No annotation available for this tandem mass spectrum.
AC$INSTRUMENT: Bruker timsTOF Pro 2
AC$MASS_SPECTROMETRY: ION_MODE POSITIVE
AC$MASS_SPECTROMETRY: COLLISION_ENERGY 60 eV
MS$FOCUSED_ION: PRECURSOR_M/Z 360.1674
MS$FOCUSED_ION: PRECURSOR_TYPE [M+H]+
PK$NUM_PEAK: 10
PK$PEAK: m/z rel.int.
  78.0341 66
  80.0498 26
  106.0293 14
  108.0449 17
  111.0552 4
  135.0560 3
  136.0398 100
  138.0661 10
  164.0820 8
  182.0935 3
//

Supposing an [M+H]+ ion, M works out to 360.1674 - 1.0073 = 359.1601 Da.
Elemental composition C17H21N5O4 (+2.1 ppm, RDBE 10), picked from 59 formulas within 10 ppm.
Fragment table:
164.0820 C8H10N3O+, loss of C9H12N2O3
138.0661 C6H8N3O+, loss of C11H14N2O3
136.0398 C7H6NO2+, loss of C10H16N4O2
111.0552 C5H7N2O+, loss of C12H15N3O3
108.0449 C6H6NO+, loss of C11H16N4O3
106.0293 C6H4NO+, loss of C11H18N4O3
80.0498 C5H6N+, loss of C12H16N4O4
78.0341 C5H4N+, loss of C12H18N4O4
Fragment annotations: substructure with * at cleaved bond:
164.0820 *CC(*)CNc1nccn(C)c1=O
138.0661 *CNc1nccn(C)c1=O
136.0398 *C(=O)c1cccnc1OC
111.0552 *c1nccn(C)c1=O
Output: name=3-({[4-(2-methoxypyridine-3-carbonyl)morpholin-2-yl]methyl}amino)-1-methyl-1,2-dihydropyrazin-2-one; formula=C17H21N5O4; smiles=COc1ncccc1C(=O)N1CCOC(CNc2nccn(C)c2=O)C1
